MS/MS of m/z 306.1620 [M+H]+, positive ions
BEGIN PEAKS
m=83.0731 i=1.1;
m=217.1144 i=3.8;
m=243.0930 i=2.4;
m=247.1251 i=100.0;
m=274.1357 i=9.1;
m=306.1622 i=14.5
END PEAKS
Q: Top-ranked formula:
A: C16H20FN3O2
Q: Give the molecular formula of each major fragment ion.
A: 274.1357 C15H17FN3O+, 247.1251 C14H16FN2O+, 217.1144 C13H14FN2+
Q: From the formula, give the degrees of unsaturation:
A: 8
Q: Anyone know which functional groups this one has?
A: amide; methoxy; tertiary amine; nitrile; benzene ring; pyrrolidine; aryl fluoride
Q: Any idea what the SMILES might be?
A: O=C(NC)C1(COC)CCCN1Cc1ccc(C#N)c(F)c1
Q: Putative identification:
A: 1-[(4-cyano-3-fluorophenyl)methyl]-2-(methoxymethyl)-N-methylpyrrolidine-2-carboxamide
Q: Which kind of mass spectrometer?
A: Bruker timsTOF Pro 2
Q: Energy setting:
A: 20 eV
Q: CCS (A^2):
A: 173.9
